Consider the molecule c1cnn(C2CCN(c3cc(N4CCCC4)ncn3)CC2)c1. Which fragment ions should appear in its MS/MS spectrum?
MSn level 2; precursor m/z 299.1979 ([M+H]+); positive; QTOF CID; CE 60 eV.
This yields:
major (over 30%): 177.1139 [C9H13N4+], 135.0675 [C6H7N4+]
moderate (5 to 30%): 175.0988 [C9H11N4+], 121.0766 [C7H9N2+], 231.1610 [C13H19N4+]
minor (up to 5%): 203.1299 [C11H15N4+], 123.0673 [C5H7N4+], 79.0298 [C4H3N2+], 81.0454 [C4H5N2+], 189.1141 [C10H13N4+], 229.1456 [C13H17N4+]
